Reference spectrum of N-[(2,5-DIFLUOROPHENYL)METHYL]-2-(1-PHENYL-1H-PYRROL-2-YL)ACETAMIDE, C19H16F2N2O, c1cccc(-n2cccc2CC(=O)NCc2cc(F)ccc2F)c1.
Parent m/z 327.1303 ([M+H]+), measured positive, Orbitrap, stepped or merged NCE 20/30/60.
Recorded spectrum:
327.1300 / 19
184.0757 / 16
156.0806 / 100
154.0651 / 5
144.0618 / 22
129.0696 / 15
128.0618 / 4
127.0351 / 22
